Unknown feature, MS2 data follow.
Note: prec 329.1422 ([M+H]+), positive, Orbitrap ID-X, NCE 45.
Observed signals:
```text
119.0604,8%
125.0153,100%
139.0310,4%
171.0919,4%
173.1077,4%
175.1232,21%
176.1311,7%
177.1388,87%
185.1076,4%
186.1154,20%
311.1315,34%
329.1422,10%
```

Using [M+H]+, the arithmetic 329.1422 - 1.0073 gives 328.1349 Da for M.
26 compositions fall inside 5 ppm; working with C19H21ClN2O (+2.1 ppm; RDBE 10).
Here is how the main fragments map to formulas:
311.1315 C19H20ClN2+, loss of water (H2O)
186.1154 C12H14N2+, loss of C7H8ClO
177.1388 C11H17N2+, loss of C8H5ClO
175.1232 C11H15N2+, loss of C8H7ClO
125.0153 C7H6Cl+, loss of C12H16N2O; chlorobenzyl
Substructure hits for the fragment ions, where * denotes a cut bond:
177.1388 *Nc1ccccc1N1CCCCC1
175.1232 *Nc1ccccc1N1CCCCC1
125.0153 *Cc1ccc(Cl)cc1
Result: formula C19H21ClN2O, SMILES O=C(Cc1ccc(Cl)cc1)Nc1ccccc1N1CCCCC1
